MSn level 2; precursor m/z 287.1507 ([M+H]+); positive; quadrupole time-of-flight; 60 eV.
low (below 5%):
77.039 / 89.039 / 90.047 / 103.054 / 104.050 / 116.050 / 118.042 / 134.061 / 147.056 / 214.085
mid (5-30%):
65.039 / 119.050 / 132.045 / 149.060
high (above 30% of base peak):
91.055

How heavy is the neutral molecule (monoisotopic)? 286.1430. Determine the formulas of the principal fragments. 132.045 C8H6NO+; 119.050 C8H7O+; 91.055 C7H7+. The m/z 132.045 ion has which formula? C8H6NO+. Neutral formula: C15H18N4O2. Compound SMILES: COCc1ccccc1C(=O)Nc1nnc2n1CCCC2. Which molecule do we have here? 2-(methoxymethyl)-N-{5H,6H,7H,8H-[1,2,4]triazolo[4,3-a]pyridin-3-yl}benzamide.
